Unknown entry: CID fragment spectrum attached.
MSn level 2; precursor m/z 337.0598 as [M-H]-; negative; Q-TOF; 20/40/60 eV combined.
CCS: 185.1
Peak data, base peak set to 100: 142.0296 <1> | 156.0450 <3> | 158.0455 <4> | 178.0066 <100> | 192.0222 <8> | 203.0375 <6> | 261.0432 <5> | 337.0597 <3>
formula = C15H15ClN2O5
smiles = COCC(NC(=O)COc1ccc(Cl)c2cccnc12)C(=O)O
